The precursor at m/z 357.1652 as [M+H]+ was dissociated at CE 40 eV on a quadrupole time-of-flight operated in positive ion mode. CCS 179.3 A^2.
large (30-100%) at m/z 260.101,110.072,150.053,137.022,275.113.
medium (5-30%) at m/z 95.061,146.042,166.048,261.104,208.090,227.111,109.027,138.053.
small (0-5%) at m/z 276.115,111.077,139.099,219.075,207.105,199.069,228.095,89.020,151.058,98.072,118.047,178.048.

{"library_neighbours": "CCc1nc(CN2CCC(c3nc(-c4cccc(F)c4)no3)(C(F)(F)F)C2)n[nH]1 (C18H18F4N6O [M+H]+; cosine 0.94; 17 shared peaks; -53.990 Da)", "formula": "C15H19F3N6O", "fragments": "260.101 C11H13F3N3O+; 208.090 C10H11FN3O+; 150.053 C6H7F3N+; 138.053 C5H7F3N+; 109.027 C4H4F3+", "groups": "tertiary amine, pyrrolidine, trifluoromethyl", "smiles": "CCc1nc(CN2CCC(c3nc(C4CC4)no3)(C(F)(F)F)C2)n[nH]1"}
